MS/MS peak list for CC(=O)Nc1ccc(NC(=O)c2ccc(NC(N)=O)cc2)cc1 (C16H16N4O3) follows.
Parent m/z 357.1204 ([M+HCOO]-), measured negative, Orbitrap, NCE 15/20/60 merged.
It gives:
41.9980 ... 6% CNO-, 44.9977 ... 3%, 92.0498 ... 16% C6H6N-, 106.0528 ... 2% C6H6N2-, 133.0397 ... 15% C7H5N2O-, 149.0709 ... 27% C8H9N2O-, 175.0500 ... 16% C9H7N2O2-, 225.0893 ... 2%, 226.0972 ... 5% C13H12N3O-, 268.1079 ... 25% C15H14N3O2-, 311.1136 ... 100% C16H15N4O3-
